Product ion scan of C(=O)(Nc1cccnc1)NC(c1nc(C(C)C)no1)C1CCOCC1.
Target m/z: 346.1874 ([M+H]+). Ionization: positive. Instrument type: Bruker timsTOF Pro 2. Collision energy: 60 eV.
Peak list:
121.040	999
78.034	63
95.061	54
93.045	39
128.050	34
97.065	30
94.029	28
Collision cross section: 192.9
